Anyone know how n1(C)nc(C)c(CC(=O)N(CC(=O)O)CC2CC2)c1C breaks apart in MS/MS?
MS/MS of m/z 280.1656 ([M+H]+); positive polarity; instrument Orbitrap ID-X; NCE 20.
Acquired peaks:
123.0917:356[C7H11N2+] 130.0863:41[C6H12NO2+] 151.0866:126[C8H11N2O+] 169.0973:177 280.1659:999[C14H22N3O3+]
